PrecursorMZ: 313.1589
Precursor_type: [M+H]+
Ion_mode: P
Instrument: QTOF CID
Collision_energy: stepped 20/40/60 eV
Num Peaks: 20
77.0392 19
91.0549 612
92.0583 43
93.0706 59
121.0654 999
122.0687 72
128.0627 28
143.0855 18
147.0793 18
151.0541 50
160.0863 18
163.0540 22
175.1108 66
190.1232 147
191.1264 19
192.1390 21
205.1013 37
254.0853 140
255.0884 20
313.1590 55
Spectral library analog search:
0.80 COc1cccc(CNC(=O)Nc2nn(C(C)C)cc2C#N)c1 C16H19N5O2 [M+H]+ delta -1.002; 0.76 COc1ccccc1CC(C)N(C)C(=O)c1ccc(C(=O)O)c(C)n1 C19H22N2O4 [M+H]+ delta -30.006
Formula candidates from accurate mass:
C12H25FN2O4S (-0.9 ppm), C10H19F3N6O2 (-1.7 ppm), C15H24N2O3S (+2.8 ppm), C13H21FN6S (-5.2 ppm), C12H20N6O4 (-9.5 ppm); 34 CHNOPSFCl formulas within 10 ppm
Molecular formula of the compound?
C15H24N2O3S
Major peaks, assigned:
254.0853 C12H16NO3S+, 190.1232 C12H16NO+, 175.1108 C12H15O+, 121.0654 C8H9O+, 91.0549 C7H7+
Compound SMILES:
COc1ccccc1CC1CCCN1S(=O)(=O)NC(C)C
Give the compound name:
2-[(2-methoxyphenyl)methyl]-N-(propan-2-yl)pyrrolidine-1-sulfonamide
